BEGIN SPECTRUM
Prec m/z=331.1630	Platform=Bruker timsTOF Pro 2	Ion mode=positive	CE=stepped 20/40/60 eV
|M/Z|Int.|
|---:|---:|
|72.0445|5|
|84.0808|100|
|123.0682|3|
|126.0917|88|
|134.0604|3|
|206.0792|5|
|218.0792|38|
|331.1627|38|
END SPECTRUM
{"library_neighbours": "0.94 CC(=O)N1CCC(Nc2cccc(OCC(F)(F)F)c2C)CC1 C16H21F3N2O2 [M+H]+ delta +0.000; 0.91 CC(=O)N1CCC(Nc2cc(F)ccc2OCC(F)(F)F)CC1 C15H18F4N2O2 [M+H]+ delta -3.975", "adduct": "[M+H]+", "candidate_formulas": "C16H21F3N2O2 (+0.6 ppm), C11H22ClF3N6 (+3.2 ppm), C12H26O10 (+9.5 ppm); 45 CHNOPSFCl formulas within 10 ppm", "formula": "C16H21F3N2O2", "fragments": "218.0792 C10H11F3NO+, 126.0917 C7H12NO+, 84.0808 C5H10N+", "smiles": "CC(=O)N1CCC(Nc2ccc(C)cc2OCC(F)(F)F)CC1"}
